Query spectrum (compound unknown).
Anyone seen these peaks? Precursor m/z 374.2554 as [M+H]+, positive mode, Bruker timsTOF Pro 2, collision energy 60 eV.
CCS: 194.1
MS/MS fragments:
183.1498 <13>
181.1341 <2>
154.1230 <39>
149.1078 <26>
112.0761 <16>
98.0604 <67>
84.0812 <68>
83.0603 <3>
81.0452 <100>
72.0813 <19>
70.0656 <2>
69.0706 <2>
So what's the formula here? C20H31N5O2. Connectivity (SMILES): c1cc(CNC(=O)N2CCCC(C(=O)N3CCCC3)C2)nn1C1CCCC1. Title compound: N-[(1-cyclopentyl-1H-pyrazol-3-yl)methyl]-3-(pyrrolidine-1-carbonyl)piperidine-1-carboxamide.
